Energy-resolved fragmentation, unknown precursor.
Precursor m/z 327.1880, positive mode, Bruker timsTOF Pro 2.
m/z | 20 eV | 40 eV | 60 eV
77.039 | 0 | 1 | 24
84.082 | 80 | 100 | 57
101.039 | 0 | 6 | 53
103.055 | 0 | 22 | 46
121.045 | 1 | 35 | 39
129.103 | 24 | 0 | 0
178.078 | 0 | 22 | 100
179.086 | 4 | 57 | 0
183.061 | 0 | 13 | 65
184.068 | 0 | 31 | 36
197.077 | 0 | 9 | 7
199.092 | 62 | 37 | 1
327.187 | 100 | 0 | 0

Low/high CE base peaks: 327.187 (C20H24FN2O+) / 178.078 (C14H10+).
Q: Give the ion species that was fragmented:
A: [M+H]+
Q: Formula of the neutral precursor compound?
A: C20H23FN2O
Q: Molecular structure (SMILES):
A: c1cccc(CC(NC(=O)CN(C)C2CC2)c2ccccc2F)c1
